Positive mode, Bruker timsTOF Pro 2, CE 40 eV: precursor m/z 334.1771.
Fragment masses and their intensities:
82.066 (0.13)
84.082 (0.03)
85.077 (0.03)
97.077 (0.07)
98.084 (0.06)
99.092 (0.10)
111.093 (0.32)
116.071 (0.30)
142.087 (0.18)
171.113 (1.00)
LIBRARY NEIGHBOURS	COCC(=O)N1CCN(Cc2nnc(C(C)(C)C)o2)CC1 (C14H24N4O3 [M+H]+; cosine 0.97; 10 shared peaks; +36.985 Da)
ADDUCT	[M+H]+
FORMULA	C17H23N3O4
FRAGMENTS	171.113 C8H15N2O2+; 142.087 C7H12NO2+; 116.071 C5H10NO2+; 111.093 C6H11N2+; 82.066 C5H8N+
SMILES	COCC(=O)N1CCN(CC(=O)N2CCOc3ccccc32)CC1
NAME	1-{4-[2-(3,4-dihydro-2H-1,4-benzoxazin-4-yl)-2-oxoethyl]piperazin-1-yl}-2-methoxyethan-1-one
